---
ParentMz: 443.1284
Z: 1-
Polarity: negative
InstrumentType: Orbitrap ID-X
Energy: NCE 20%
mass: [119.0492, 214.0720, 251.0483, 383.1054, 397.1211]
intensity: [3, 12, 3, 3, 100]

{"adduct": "[M+HCOO]-", "neutral_mass": "398.1303", "formula": "C19H16F2N6O2", "fragments": "397.1211 C19H15F2N6O2-", "smiles": "O=C(NCCn1ncc2c(NCc3ccco3)ncnc21)c1ccc(F)cc1F"}
